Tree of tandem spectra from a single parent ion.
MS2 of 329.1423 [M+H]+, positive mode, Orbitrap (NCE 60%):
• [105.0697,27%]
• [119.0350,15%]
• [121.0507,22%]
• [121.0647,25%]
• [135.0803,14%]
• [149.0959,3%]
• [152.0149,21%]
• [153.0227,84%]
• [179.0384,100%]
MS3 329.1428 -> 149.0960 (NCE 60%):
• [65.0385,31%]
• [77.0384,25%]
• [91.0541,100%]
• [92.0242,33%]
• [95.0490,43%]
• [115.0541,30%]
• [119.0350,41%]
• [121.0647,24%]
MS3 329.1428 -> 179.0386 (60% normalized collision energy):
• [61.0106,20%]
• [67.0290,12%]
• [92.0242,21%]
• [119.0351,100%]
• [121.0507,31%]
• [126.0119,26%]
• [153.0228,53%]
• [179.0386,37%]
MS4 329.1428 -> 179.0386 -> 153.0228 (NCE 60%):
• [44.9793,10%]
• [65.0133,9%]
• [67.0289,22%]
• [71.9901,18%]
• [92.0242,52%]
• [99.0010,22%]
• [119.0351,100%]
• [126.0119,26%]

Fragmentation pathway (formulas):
C17H21N4OS+ -(C7H8N4S)-> C10H13O+
C17H21N4OS+ -(C10H14O)-> C7H7N4S+ -(C2H2)-> C5H5N4S+
What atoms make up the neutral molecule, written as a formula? C17H20N4OS. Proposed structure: Cc1ccc(C(C)C)c(OCCSc2ncnc3nc[nH]c23)c1.
